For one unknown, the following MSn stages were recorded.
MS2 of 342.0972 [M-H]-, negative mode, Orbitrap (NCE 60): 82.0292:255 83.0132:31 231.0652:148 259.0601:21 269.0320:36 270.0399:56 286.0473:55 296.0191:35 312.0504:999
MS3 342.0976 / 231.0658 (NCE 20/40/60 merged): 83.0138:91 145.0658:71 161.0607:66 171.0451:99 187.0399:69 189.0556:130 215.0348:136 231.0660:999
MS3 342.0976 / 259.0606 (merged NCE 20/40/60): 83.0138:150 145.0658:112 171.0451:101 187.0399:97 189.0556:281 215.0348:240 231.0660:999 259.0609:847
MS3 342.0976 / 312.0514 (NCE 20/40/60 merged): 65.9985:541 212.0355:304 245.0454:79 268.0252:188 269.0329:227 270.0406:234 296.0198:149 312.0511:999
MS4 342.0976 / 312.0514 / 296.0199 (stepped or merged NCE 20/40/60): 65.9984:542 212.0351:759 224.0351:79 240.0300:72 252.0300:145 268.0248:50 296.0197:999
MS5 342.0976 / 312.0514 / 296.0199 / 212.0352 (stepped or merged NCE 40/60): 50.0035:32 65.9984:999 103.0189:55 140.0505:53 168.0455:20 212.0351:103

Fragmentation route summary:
C18H16NO6-, minus C5H5NO2 gives C13H11O4-
C18H16NO6-, minus C4H5NO gives C14H11O5-
C18H16NO6-, minus C2H6 gives C16H10NO6-, minus CH4 gives C15H6NO6-
formula	C18H17NO6
class	Benzenoids / Benzene and substituted derivatives
smiles	CC(=O)c1c(O)c(C)c(O)c2c1OC1=CC(=O)C(=C(C)N)C(=O)C12C
name	Usenamine A
